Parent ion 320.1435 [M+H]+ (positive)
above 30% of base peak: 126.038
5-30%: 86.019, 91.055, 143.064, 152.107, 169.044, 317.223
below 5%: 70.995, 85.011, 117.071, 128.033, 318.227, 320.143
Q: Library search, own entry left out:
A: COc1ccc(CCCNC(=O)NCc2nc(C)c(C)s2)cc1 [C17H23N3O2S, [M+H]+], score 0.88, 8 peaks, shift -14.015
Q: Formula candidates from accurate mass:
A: C12H24ClF2NO4 (+0.1 ppm), C8H23ClFN7OS (+1.5 ppm), C16H21N3O2S (+2.4 ppm), C11H22ClN7S (+5.1 ppm); 43 CHNOPSFCl formulas within 10 ppm
Q: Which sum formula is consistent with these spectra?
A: C16H21N3O2S
Q: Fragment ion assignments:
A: 169.044 C7H9N2OS+; 152.107 C9H14NO+; 143.064 C6H11N2S+; 126.038 C6H8NS+; 91.055 C7H7+
Q: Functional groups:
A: alcohol, urea, benzene ring, thiazole
Q: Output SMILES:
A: Cc1nc(CNC(=O)NC(CO)Cc2ccccc2)sc1C
Q: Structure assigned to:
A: 3-[(4,5-dimethyl-1,3-thiazol-2-yl)methyl]-1-(1-hydroxy-3-phenylpropan-2-yl)urea
Q: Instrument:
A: Bruker timsTOF Pro 2
Q: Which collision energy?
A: 20/40/60 eV combined
Q: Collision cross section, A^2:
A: 174.9
